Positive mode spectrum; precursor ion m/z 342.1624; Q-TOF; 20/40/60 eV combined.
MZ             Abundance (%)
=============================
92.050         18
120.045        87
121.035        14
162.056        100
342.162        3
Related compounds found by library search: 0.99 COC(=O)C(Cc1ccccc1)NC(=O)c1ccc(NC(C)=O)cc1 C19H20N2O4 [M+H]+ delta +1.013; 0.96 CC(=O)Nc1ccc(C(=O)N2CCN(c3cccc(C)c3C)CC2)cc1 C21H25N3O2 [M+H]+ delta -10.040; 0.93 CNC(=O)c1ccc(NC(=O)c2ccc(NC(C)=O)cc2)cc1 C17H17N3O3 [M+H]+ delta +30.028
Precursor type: [M+H]+
Formulas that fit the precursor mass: C10H23N5O8 (+1.4 ppm), C9H21F2N9OS (-1.9 ppm), C18H25ClFNO2 (-1.9 ppm), C19H20FN3O2 (+3.4 ppm); 44 CHNOPSFCl formulas within 10 ppm
Which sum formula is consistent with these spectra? C19H20FN3O2
Main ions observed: 162.056 C9H8NO2+, 120.045 C7H6NO+
Functional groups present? amide, aniline nitrogen, benzene ring, piperazine, aryl fluoride
Candidate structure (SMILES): CC(=O)Nc1ccc(C(=O)N2CCN(c3ccccc3F)CC2)cc1
